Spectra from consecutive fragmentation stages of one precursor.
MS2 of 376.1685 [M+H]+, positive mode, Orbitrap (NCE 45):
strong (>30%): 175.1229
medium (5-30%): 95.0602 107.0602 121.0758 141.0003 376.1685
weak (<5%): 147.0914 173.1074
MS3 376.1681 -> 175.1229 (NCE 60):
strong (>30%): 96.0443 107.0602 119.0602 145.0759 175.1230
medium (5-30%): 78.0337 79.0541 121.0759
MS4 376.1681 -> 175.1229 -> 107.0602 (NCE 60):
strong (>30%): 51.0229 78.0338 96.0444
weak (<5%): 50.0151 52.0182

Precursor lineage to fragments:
C19H26N3O3S+ -(C8H11NO3S)-> C11H15N2+ -(C5H8)-> C6H7N2+
formula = C19H25N3O3S
smiles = CCOc1ccccc1S(=O)(=O)NCC1CCN(c2ccccn2)CC1
